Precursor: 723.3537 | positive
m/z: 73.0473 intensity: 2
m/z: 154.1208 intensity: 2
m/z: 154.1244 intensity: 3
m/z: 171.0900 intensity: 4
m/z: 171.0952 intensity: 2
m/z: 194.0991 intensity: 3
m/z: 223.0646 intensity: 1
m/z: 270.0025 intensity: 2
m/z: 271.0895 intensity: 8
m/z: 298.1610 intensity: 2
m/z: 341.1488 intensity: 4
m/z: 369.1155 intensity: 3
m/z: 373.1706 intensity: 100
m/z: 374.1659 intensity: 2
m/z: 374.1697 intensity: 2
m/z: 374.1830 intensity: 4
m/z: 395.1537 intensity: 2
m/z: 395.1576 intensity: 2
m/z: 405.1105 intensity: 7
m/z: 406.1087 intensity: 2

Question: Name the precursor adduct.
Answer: [2M+Na]+
Question: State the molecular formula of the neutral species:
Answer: C16H25F3N2O3
Question: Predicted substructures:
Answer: carboxylic acid, amide, tertiary amine, pyrrolidine, trifluoromethyl
Question: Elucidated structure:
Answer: O=C(CN1CC(C(=O)O)C(C(F)(F)F)C1)NCCC1CCCCC1
Question: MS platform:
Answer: Bruker timsTOF Pro 2
Question: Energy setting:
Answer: 60 eV
Question: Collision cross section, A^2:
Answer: 258.9
